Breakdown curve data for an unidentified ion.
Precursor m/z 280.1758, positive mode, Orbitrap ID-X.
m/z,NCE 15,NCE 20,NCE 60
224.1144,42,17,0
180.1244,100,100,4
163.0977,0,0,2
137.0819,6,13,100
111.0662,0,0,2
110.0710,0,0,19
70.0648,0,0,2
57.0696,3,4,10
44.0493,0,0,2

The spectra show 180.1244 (C8H14N5+) as the strongest signal at low energy, with 137.0819 (C6H9N4+) taking its place at high energy.
Question: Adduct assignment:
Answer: [M+H]+
Question: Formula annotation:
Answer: C13H21N5O2
Question: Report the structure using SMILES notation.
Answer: CC(C)(C)OC(=O)N1CCN(c2ncc(N)cn2)CC1
